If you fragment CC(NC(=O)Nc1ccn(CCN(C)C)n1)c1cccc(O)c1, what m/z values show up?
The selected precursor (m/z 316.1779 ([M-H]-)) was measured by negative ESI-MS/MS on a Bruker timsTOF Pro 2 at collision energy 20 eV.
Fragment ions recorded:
s > 30 %: 136.0771 [C8H10NO-],316.1778 [C16H22N5O2-]. m 5–30 %: 119.0493 [C8H7O-],162.0559 [C9H8NO2-].
CCS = 196.8
